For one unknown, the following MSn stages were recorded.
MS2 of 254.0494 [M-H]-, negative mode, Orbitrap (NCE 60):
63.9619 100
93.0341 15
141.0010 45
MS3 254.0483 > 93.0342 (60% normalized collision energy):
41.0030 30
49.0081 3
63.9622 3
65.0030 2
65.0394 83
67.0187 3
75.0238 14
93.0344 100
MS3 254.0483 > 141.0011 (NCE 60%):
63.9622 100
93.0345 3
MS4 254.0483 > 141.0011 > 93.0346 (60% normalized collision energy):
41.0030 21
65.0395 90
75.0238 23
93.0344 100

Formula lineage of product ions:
C11H12NO4S- -(C5H7NO2)-> C6H5O2S- -(OS)-> C6H5O-
{"formula": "C11H13NO4S", "class": "Organic acids and derivatives > Carboxylic acids and derivatives", "smiles": "O=C(O)C1CCCN1S(=O)(=O)c1ccccc1"}
